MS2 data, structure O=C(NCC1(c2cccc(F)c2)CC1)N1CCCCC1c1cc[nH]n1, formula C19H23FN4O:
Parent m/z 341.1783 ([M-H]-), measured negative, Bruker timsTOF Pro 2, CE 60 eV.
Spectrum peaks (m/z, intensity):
• 67.0308 / 394
• 92.0252 / 24 [C4H2N3-]
• 93.0463 / 40 [C5H5N2-]
• 148.0885 / 238 [C8H10N3-]
• 150.1037 / 1000 [C8H12N3-]
Ion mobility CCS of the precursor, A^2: 181.2
